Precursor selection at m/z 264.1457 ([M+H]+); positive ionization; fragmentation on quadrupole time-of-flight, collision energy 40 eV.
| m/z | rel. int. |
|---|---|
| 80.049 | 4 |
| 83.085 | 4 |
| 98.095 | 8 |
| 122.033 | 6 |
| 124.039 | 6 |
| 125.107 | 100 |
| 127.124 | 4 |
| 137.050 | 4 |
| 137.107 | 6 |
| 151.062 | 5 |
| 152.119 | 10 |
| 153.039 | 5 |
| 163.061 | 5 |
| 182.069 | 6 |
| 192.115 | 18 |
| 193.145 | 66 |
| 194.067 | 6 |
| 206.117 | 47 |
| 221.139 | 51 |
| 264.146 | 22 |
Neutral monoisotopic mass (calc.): 263.1382. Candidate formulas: C12H17N5O2 (+0.8 ppm), C12H25NOS2 (+2.5 ppm), C9H18FN5O3 (-3.6 ppm), C10H22N3O3P (-5.5 ppm), C11H22ClN3O2 (-6.2 ppm); 8 CHNOPSFCl formulas within 10 ppm. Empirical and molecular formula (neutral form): C12H17N5O2. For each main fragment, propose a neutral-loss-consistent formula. 194.067 C7H8N5O2+, 182.069 C6H8N5O2+, 98.095 C6H12N+, 83.085 C6H11+. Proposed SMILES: Cn1c(=O)[nH]c(=O)c2[nH]c(N3CCCCCC3)nc21. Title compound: 8-(azepan-1-yl)-3-methyl-2,3,6,7-tetrahydro-1H-purine-2,6-dione.
